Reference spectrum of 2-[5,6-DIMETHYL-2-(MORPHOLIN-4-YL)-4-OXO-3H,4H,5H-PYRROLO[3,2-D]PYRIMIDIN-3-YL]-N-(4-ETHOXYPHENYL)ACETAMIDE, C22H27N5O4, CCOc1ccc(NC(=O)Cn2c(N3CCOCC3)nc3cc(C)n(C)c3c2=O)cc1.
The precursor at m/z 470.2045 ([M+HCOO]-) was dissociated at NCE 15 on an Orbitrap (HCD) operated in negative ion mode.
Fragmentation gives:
44.998 9
247.119 35
424.199 100
